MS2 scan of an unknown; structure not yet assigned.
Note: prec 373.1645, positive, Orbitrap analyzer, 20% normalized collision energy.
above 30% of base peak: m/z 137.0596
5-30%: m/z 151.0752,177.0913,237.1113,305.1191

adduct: [M+H]+
formula: C21H24O6
np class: Shikimates and Phenylpropanoids / Lignans
groups: lactone; phenol; methoxy; benzene ring
smiles: COc1cc(CC2C(=O)OCC2Cc2ccc(OC)c(OC)c2)ccc1O
name: Arctigenin
main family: Asteraceae
